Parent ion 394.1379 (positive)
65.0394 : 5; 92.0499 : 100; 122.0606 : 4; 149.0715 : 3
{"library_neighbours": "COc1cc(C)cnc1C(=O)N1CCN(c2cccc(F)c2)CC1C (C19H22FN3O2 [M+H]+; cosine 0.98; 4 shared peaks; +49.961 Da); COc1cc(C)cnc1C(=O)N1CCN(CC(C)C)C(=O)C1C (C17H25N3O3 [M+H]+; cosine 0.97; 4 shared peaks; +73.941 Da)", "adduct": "[M+H]+", "formula": "C19H18F3N3O3", "fragments": "149.0715 C8H9N2O+; 122.0606 C7H8NO+; 92.0499 C6H6N+", "groups": "amide; lactam; methoxy; benzene ring; pyridine; piperazine; trifluoromethyl", "smiles": "c1cc(C2C(=O)NCCN2C(=O)c2ncc(C)cc2OC)ccc1C(F)(F)F", "instrument": "Bruker timsTOF Pro 2", "collision_energy": "60 eV", "ccs": "189.1"}
